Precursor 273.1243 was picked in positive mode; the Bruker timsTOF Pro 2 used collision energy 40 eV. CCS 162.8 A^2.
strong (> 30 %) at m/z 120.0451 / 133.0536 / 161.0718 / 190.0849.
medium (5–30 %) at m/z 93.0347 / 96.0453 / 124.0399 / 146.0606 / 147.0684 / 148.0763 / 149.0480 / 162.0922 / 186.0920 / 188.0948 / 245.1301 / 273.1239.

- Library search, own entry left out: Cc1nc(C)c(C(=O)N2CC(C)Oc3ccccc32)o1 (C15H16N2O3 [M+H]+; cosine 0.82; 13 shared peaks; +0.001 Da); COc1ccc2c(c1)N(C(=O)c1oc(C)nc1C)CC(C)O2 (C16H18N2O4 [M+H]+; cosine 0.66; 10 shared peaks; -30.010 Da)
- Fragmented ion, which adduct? [M+H]+
- Candidate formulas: C14H21ClO3 (-3.3 ppm), C15H16N2O3 (+3.4 ppm), C10H17ClN6O (+6.6 ppm); 28 CHNOPSFCl formulas within 10 ppm
- Anyone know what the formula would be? C15H16N2O3
- NEUTRAL_LOSSES: CO (carbon monoxide) to 245.1301
- Top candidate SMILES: Cc1nc(C)c(C(=O)N2c3ccccc3OCC2C)o1
